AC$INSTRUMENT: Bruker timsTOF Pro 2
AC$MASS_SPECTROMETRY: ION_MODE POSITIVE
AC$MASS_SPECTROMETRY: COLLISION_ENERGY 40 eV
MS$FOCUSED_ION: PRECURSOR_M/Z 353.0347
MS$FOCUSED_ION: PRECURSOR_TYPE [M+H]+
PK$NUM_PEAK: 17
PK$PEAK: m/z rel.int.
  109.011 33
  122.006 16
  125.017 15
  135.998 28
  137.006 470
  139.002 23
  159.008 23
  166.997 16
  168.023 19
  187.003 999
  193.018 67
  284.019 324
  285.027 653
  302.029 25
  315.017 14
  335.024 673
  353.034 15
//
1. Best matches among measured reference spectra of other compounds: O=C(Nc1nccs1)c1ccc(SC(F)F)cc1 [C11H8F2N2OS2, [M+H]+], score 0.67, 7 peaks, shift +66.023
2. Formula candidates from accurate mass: C14H10F2N4OS2 (+2.9 ppm), C11H6F2N8O2S (-8.0 ppm), C15H13Cl2F3O2 (+8.4 ppm); 146 CHNOPSFCl formulas within 10 ppm
3. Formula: C14H10F2N4OS2
4. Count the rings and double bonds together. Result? 11
5. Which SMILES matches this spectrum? O=C(Nc1nnc(-c2cccs2)[nH]1)c1ccc(SC(F)F)cc1
